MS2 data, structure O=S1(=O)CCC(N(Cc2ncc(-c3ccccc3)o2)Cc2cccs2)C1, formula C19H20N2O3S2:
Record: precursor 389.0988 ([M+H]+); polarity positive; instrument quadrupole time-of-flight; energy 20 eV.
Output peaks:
97.0117  100% C5H5S+, 158.0608  8% C10H8NO+, 242.0647  7%, 389.1006  16% C19H21N2O3S2+
